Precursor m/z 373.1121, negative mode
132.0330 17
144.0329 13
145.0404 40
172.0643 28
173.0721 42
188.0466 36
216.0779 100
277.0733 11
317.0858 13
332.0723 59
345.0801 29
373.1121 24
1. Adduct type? [M-H]-
2. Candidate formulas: C18H16F2N4O3 (+0.9 ppm), C10H23N4O9P (-2.4 ppm), C13H23FO11 (-8.2 ppm); 120 CHNOPSFCl formulas within 10 ppm
3. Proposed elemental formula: C18H16F2N4O3
4. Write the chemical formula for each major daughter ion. 332.0723 C15H10F2N4O3-; 216.0779 C11H10N3O2-; 188.0466 C9H6N3O2-; 173.0721 C10H9N2O-; 145.0404 C8H5N2O-
5. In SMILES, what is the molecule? O=C(NCc1ccc(OC(F)F)cn1)c1ccc2c(c1)[nH]c(=O)n2C1CC1
6. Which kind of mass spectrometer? Bruker timsTOF Pro 2
7. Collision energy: 40 eV
8. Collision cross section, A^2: 197.6
